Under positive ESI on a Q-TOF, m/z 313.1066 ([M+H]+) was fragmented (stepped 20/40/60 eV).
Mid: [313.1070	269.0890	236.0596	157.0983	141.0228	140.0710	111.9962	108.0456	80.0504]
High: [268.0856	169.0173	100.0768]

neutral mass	312.0989
precursor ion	C13H18ClN4O3+
fragments	268.0856 C12H15ClN3O2+, 236.0596 C11H11ClN3O+, 169.0173 C7H6ClN2O+, 157.0983 C7H13N2O2+, 141.0228 C6H6ClN2+, 140.0710 C7H10NO2+, 100.0768 C5H10NO+, 80.0504 C5H6N+
neutral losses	CH3NO (formamide (or NH3 + CO)) to 268.0856
formula	C13H17ClN4O3
rdbe	7
groups	amide; methoxy; tertiary amine; pyridine; pyrrolidine; aryl chloride
name	(2S,4S)-1-{[(5-chloropyridin-2-yl)carbamoyl]methyl}-4-methoxypyrrolidine-2-carboxamide
smiles	COC1CC(C(N)=O)N(CC(=O)Nc2ccc(Cl)cn2)C1
